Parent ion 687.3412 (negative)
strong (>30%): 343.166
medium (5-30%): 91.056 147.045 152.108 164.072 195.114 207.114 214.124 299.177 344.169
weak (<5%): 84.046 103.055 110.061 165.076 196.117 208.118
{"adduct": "[2M-H]-", "formula": "C19H24N2O4", "smiles": "O=C(NC(Cc1ccccc1)C(=O)O)C1CCN(C(=O)C2CC2)CC1", "name": "2-[(1-cyclopropanecarbonylpiperidin-4-yl)formamido]-3-phenylpropanoic acid", "instrument": "Bruker timsTOF Pro 2", "collision_energy": "60 eV", "ccs": "262.6"}
